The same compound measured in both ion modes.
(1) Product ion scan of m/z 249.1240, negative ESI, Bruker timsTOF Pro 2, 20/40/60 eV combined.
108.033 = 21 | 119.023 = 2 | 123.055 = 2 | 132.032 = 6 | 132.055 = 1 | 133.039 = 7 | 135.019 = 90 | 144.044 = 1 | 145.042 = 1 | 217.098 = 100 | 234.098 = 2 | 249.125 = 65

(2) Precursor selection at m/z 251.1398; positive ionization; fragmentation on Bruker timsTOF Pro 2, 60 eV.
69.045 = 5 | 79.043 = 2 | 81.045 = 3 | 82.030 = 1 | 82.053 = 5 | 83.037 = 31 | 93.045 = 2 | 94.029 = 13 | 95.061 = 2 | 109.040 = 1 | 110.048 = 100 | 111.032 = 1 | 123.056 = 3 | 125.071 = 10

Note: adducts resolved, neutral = 250.1313 from 249.1240 as [M-H]-, 250.1325 from 251.1398 as [M+H]+.
Deduce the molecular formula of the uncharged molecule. C13H18N2O3. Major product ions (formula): from the [M+H]+ precursor, 125.071 C6H9N2O+; 110.048 C5H6N2O+; 94.029 C5H4NO+; 83.037 C4H5NO+; 82.053 C4H6N2+. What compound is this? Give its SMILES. C1COCC1CCC(=O)Nc1cnccc1OC.
